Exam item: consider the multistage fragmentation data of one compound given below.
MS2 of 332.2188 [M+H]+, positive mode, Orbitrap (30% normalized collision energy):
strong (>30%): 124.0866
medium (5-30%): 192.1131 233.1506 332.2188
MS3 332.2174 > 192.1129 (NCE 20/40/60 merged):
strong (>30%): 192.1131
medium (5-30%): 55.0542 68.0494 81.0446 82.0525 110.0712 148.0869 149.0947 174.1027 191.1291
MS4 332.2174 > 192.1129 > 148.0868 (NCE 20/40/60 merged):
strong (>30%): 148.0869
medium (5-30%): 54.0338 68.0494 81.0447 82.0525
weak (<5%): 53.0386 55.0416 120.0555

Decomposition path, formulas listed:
C16H26N7O+ -(C6H12N4)-> C10H14N3O+ -(C2H4O)-> C8H10N3+
- Predicted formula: C16H25N7O
- Molecular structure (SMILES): CCn1nc(C)c(CNCC2CCC(c3nc(C4CC4)n[nH]3)O2)n1
